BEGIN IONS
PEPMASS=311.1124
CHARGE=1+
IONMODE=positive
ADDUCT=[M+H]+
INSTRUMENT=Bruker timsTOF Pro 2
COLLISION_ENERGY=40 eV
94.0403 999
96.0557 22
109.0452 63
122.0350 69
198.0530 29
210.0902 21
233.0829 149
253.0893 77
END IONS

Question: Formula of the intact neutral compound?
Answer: C14H13F3N4O
Question: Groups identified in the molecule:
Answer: amide, aniline nitrogen, benzene ring, trifluoromethyl
Question: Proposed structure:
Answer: Nc1nccnc1C(=O)Nc1ccccc1CCC(F)(F)F
